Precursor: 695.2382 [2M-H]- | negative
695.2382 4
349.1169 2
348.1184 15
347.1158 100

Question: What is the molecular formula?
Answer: C14H19F3N4OS
Question: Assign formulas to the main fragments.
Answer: 347.1158 C14H18F3N4OS-
Question: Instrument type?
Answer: Bruker timsTOF Pro 2
Question: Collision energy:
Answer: 20 eV
Question: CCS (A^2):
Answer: 256.8
